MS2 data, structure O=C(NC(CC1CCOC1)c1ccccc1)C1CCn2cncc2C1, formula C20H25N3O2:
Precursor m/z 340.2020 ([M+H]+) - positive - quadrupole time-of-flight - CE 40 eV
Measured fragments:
91.0550, 287 C7H7+
94.0656, 58 C6H8N+
115.0549, 149 C9H7+
121.0767, 666 C7H9N2+
129.0705, 900 C10H9+
131.0862, 390 C10H11+
142.0787, 208 C11H10+
145.1012, 58 C11H13+
149.0716, 208 C8H9N2O+
157.1018, 311 C12H13+
166.0981, 1000 C8H12N3O+
340.2026, 755 C20H26N3O2+
CCS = 187.4
